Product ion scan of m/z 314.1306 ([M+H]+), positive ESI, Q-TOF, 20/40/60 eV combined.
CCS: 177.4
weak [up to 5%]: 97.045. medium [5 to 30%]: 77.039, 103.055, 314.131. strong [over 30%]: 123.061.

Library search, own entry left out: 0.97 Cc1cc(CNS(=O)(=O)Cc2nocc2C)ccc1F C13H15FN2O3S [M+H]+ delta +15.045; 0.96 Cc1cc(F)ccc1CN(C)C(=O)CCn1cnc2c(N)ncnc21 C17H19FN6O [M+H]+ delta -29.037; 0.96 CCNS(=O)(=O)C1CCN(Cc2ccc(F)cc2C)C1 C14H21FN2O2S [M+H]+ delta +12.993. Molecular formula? C17H16FN3O2. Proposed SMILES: COc1ccc(-c2nnc(NCc3ccc(F)c(C)c3)o2)cc1. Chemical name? N-[(4-fluoro-3-methylphenyl)methyl]-5-(4-methoxyphenyl)-1,3,4-oxadiazol-2-amine.
